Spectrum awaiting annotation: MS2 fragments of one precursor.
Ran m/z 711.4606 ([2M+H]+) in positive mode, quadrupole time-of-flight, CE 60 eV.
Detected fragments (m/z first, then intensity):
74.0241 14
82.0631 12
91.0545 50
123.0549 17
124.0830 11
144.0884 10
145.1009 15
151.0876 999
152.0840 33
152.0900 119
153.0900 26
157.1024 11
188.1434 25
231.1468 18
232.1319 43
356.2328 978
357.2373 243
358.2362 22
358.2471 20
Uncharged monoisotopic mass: 355.2260
Report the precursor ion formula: C42H59N6O4+
Main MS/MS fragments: 356.2328 C21H30N3O2+, 232.1319 C14H18NO2+, 151.0876 C8H11N2O+, 91.0545 C7H7+
What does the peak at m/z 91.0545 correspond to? C7H7+
Key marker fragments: 91.0545 = benzyl/tropylium
Assigned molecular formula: C21H29N3O2
Degrees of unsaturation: 9
Which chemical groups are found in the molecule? amide, alcohol, benzene ring, piperidine, pyrazole
Connectivity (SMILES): C1CC(CO)(Cc2ccccc2)CCN1C(=O)c1c(C)nn(CC)c1C
